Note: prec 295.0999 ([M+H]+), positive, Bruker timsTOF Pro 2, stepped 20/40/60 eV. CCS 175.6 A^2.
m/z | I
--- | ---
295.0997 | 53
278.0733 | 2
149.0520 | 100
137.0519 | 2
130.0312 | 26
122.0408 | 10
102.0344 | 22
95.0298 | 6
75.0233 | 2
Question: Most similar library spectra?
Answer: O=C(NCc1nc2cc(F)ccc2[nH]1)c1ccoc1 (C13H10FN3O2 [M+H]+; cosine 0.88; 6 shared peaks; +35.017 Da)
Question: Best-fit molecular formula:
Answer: C16H11FN4O
Question: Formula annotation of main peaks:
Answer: 149.0520 C8H6FN2+, 130.0312 C8H4NO+
Question: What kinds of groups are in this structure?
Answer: amide, nitrile, benzene ring, imidazole, aryl fluoride
Question: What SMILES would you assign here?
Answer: N#Cc1cccc(C(=O)NCc2nc3cc(F)ccc3[nH]2)c1
